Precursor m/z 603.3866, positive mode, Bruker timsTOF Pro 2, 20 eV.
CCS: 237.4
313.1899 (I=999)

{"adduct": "[2M+Na]+", "formula": "C17H26N2O2"}
